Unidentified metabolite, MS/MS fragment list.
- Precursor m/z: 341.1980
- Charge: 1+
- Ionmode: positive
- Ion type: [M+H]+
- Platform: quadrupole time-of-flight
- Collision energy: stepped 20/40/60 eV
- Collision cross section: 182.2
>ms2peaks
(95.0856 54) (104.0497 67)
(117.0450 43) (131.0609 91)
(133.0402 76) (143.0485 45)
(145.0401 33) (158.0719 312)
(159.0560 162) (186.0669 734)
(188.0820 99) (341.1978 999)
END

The [M+H]+ assignment implies a neutral mass of 341.1980 - 1.0073 = 340.1907 Da.
10 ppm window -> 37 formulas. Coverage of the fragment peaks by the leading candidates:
C10H26FN8O2P +2.0 ppm, 82%
C19H24N4O2 +2.3 ppm, 100%
C9H22F2N10O2 +3.5 ppm, 52%
C14H25ClN8 +4.9 ppm, 73%
C12H21FN10O +6.9 ppm, 57%
The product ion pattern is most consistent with C19H24N4O2 (mass error +2.3 ppm, RDBE 10).
Peak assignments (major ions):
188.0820 C10H10N3O+, loss of C9H15NO
186.0669 C10H8N3O+, loss of C9H17NO
159.0560 C9H7N2O+, loss of C10H18N2O
158.0719 C9H8N3+, loss of C10H17NO2
133.0402 C7H5N2O+, loss of C12H20N2O
131.0609 C8H7N2+, loss of C11H18N2O2
104.0497 C7H6N+, loss of C12H19N3O2
Here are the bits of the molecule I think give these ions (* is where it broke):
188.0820 *C(=O)c1cccnc1-c1cnn(C)c1
186.0669 *C(=O)c1cccnc1-c1cnn(C)c1
158.0719 *c1cccnc1-c1cnn(C)c1
Spectrum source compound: N1(C(=O)c2cccnc2-c2cnn(C)c2)CCOC2(CCCCC2)C1, C19H24N4O2.
